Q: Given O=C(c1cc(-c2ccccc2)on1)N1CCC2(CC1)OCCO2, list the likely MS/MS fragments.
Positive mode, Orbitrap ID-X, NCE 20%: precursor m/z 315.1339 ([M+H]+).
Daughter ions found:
	83.049 <100> "C5H7O+"
	127.075 <30> "C7H11O2+"
	189.066 <6> "C10H9N2O2+"
	253.097 <2> "C15H13N2O2+"
	315.134 <8> "C17H19N2O4+"
